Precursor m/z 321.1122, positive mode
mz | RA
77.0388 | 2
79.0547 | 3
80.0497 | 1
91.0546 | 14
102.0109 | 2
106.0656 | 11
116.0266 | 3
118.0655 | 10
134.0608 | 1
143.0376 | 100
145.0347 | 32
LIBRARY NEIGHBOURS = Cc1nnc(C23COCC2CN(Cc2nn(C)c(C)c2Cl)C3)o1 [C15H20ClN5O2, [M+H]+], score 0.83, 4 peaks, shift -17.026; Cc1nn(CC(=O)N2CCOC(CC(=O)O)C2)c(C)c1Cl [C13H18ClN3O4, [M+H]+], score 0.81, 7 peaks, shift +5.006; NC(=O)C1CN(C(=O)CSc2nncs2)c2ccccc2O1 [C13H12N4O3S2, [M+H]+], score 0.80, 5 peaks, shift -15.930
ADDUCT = [M+H]+
FORMULA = C15H17ClN4O2
NAME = 2-[2-(4-chloro-3,5-dimethyl-1H-pyrazol-1-yl)acetamido]-2-phenylacetamide
SMILES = Cc1nn(CC(=O)NC(C(N)=O)c2ccccc2)c(C)c1Cl
INSTRUMENT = Bruker timsTOF Pro 2
COLLISION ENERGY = 40 eV
CCS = 174.2
